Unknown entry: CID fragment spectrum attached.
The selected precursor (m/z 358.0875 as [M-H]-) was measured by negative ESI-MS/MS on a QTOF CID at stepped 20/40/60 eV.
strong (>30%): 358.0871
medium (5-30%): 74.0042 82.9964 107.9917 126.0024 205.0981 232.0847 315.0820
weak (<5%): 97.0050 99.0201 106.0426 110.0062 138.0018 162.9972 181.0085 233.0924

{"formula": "C17H17N3O4S", "smiles": "C(Cc1ccc(OC)cc1)NC(=O)Cn1nc(-c2cccs2)oc1=O"}
